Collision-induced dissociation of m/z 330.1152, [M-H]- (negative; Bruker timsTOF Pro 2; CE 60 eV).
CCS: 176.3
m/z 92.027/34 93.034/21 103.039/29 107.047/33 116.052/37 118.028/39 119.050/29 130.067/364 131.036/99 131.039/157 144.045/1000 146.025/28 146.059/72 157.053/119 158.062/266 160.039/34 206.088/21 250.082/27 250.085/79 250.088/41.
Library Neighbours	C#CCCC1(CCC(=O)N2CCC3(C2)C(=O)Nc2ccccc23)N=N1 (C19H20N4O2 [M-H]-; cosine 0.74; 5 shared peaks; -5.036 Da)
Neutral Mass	331.1220
Formula	C18H18FNO4
Precursor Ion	C18H17FNO4-
Fragments	250.085 C16H12NO2-; 160.039 C9H6NO2-; 157.053 C10H7NO-; 146.059 C9H8NO-; 144.045 C9H6NO-; 130.067 C9H8N-; 118.028 C7H4NO-; 92.027 C6H4O-
Groups	carboxylic acid, amide, methoxy, benzene ring, aryl fluoride
Smiles	COc1cc(CNC(=O)C(C)c2ccccc2F)ccc1C(=O)O
